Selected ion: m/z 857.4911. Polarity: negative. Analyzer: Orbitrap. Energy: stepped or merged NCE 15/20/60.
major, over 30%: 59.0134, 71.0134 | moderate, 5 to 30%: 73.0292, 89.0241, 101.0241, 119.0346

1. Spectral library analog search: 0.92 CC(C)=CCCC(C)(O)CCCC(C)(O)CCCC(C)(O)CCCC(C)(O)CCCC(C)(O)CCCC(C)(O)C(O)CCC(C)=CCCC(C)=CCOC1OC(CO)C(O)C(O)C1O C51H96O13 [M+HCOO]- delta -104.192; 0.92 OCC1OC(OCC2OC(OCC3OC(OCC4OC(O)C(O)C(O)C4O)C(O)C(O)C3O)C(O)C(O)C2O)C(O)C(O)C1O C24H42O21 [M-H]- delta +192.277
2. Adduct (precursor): [M+HCOO]-
3. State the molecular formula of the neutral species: C43H72O14
4. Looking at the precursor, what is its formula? C44H73O16-
5. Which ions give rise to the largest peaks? 101.0241 C4H5O3-; 71.0134 C3H3O2-; 59.0134 C2H3O2-
6. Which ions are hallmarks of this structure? 59.0134 = acetate or sugar cross-ring ion
7. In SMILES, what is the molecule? COC1C=C2C(CCC(OC3OC(CO)C(O)C(O)C3O)C2(C)C)C2(C)CCC3(C)C(C(C)C(O)C(C=C(C)C)OC4OC(CO)C(O)C(O)C4O)CCC3(C)C12
8. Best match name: Karaviloside V
9. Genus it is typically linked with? Momordica
